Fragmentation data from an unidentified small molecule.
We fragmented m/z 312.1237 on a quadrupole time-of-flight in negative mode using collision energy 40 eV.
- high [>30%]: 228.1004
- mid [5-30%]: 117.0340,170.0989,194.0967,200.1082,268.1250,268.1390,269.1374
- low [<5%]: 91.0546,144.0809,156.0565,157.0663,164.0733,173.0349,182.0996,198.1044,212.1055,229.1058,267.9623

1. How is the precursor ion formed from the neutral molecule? [M-H]-
2. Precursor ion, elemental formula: C18H18NO4-
3. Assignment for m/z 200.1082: C13H14NO-
4. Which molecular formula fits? C18H19NO4
5. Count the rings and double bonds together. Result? 10
6. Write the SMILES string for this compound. O=C(O)c1coc(C(=O)N2CCCC2CCc2ccccc2)c1
